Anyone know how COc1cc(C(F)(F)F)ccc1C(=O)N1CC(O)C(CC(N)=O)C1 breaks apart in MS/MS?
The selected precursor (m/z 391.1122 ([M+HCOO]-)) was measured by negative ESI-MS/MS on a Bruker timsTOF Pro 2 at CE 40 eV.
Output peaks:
n | MZ | norm. int.
:-: | :-: | :-:
1 | 84.0086 | 12
2 | 96.0452 | 8
3 | 108.0449 | 20
4 | 123.0553 | 8
5 | 145.0269 | 99
6 | 161.0211 | 14
7 | 175.0369 | 20
8 | 200.0326 | 97
9 | 201.0152 | 12
10 | 228.0288 | 100
11 | 252.0646 | 21
12 | 260.0545 | 54
13 | 284.0911 | 51
14 | 295.0723 | 8
15 | 327.0954 | 19
16 | 345.1050 | 15
